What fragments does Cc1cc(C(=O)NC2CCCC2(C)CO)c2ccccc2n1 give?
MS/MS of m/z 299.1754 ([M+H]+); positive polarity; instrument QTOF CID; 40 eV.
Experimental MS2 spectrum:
m/z int
142.0661 0.06
143.0738 0.13
144.0817 0.33
159.0929 0.12
160.0765 0.12
170.0610 0.04
172.0765 0.05
187.0872 1.00
253.1708 0.04
299.1757 0.40
